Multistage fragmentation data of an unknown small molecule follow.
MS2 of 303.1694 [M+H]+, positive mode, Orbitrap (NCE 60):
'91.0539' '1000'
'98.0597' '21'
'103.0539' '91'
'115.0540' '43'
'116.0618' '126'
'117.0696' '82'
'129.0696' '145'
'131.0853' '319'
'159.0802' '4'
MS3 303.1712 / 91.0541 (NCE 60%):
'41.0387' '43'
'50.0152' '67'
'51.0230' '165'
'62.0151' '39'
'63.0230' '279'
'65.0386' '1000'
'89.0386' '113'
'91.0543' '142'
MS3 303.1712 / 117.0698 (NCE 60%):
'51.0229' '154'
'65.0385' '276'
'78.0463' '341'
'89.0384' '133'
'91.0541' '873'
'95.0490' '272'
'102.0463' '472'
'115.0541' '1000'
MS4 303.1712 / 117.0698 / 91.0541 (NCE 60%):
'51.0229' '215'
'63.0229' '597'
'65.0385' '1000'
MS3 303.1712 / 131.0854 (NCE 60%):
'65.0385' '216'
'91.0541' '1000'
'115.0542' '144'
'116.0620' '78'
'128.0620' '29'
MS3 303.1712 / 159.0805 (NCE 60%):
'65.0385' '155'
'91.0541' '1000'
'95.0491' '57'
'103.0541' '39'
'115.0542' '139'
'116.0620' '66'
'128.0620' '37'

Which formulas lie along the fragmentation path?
C17H23N2O3+, minus C10H16N2O3 gives C7H7+
C17H23N2O3+, minus C8H14N2O3 gives C9H9+, minus C2H2 gives C7H7+
C17H23N2O3+, minus C7H12N2O3 gives C10H11+
C17H23N2O3+, minus C6H12N2O2 gives C11H11O+
formula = C17H22N2O3
smiles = NC(=O)C1(O)CCN(C(=O)C2(Cc3ccccc3)CC2)CC1
